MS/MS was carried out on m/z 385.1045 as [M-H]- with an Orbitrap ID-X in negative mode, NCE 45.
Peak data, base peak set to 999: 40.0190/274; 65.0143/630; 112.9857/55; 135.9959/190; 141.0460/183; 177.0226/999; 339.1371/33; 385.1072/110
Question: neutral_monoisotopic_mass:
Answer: 386.1121
Question: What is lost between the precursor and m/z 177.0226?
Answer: C8H11F3N2O
Question: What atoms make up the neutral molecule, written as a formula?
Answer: C17H18ClF3N4O
Question: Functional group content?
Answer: amide, tertiary amine, benzene ring, pyrrolidine, pyrazole, trifluoromethyl, aryl chloride
Question: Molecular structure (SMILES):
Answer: O=C(NCC1CCN(CC(F)(F)F)C1)c1cc(-c2ccccc2Cl)n[nH]1
